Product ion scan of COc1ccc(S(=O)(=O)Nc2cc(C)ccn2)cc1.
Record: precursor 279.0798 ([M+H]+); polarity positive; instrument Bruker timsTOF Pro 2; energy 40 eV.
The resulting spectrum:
77.039:65[C6H5+] 80.050:36[C5H6N+] 81.057:37 92.026:29[C6H4O+] 107.050:51[C7H7O+] 107.061:7[C6H7N2+] 108.069:100[C6H8N2+] 123.045:32 170.085:15 171.013:8 198.080:44 213.103:15
CCS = 161.6
